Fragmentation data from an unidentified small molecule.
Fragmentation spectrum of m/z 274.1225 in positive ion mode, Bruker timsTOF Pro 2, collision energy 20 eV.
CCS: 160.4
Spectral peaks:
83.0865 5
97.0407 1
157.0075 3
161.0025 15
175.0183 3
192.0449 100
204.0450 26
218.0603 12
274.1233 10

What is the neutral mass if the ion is [M+H]+? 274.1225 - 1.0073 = 273.1152 Da.
Of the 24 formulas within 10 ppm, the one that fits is C11H19N3O3S (+1.9 ppm, RDBE 4).
Identify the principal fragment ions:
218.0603 C7H12N3O3S+, loss of C4H8
204.0450 C6H10N3O3S+, loss of C5H10
192.0449 C5H10N3O3S+, loss of C6H10
161.0025 C4H5N2O3S+, loss of C7H15N
83.0865 C6H11+, loss of C5H9N3O3S
Putative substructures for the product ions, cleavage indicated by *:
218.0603 *C(C)N(C)S(=O)(=O)c1c(N)noc1C
192.0449 *N(C)S(=O)(=O)c1c(N)noc1C
161.0025 *S(=O)(=O)c1c(N)noc1C
83.0865 *C(C)C1(C)CC1
Output: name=3-amino-N,5-dimethyl-N-[1-(1-methylcyclopropyl)ethyl]-1,2-oxazole-4-sulfonamide; formula=C11H19N3O3S; smiles=Cc1onc(N)c1S(=O)(=O)N(C)C(C)C1(C)CC1
